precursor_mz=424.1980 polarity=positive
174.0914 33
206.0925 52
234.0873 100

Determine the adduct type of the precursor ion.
[M+H]+
What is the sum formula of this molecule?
C22H25N5O4
Note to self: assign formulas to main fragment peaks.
234.0873 C11H12N3O3+; 206.0925 C10H12N3O2+; 174.0914 C11H12NO+
Double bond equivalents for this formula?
13
Which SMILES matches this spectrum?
CC(=O)N1CCC(NC(=O)C2CCCCN2C(=O)c2ccc(=O)[nH]n2)c2ccccc21
Which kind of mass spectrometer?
Orbitrap ID-X
Collision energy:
NCE 20%
